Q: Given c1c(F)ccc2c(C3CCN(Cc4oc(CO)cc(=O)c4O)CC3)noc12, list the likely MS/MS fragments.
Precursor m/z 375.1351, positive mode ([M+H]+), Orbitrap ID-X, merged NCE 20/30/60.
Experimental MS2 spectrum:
|peak_mz|rel_int|annotation|
|-----|-----|-----|
|43.0178|0.13||
|81.0333|0.06|C5H5O+|
|94.0650|0.09|C6H8N+|
|95.0728|0.12|C6H9N+|
|109.0283|0.21|C6H5O2+|
|155.0338|0.71|C7H7O4+|
|221.1085|1.00|C12H14FN2O+|
|375.1350|0.08|C19H20FN2O5+|
